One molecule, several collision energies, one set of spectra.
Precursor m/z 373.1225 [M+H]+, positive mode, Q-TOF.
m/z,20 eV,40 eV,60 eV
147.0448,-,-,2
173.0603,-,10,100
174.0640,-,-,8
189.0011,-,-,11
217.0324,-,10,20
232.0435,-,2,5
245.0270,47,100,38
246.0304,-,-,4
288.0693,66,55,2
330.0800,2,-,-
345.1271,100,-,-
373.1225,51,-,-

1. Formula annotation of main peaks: 345.1271 C18H21N2O3S+; 288.0693 C15H14NO3S+; 245.0270 C13H9O3S+; 217.0324 C12H9O2S+; 189.0011 C10H5O2S+
2. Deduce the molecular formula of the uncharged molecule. C19H20N2O4S
3. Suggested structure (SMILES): O=C1NCCN(C(=O)c2ccc(-c3ccc4c(c3)OCCO4)s2)C1(C)C
